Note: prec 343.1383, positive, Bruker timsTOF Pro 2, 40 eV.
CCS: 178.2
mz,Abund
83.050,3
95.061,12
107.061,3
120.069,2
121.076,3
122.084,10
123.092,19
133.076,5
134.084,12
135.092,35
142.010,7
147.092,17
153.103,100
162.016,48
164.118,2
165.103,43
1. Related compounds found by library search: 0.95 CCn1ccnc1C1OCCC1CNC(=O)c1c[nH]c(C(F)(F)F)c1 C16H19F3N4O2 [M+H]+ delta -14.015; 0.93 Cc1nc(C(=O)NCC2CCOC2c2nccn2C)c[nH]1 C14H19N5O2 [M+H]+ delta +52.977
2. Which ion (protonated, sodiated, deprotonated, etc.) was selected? [M+H]+
3. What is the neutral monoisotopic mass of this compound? 342.1304
4. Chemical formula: C15H17F3N4O2
5. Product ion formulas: 165.103 C9H13N2O+, 162.016 C6H3F3NO+, 153.103 C8H13N2O+, 135.092 C8H11N2+, 123.092 C7H11N2+
6. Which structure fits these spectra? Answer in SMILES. Cn1ccnc1C1OCCC1CNC(=O)c1c[nH]c(C(F)(F)F)c1
